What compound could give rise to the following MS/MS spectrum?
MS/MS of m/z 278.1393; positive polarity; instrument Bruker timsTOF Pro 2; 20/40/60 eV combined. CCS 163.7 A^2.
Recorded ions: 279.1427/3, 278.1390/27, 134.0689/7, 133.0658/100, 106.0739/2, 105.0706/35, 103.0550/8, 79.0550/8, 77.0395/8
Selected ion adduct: [M+H]+. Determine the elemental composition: C15H19NO4. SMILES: c1cc(C(=O)N2CCC(O)(C(=O)O)CC2)c(C)cc1C.
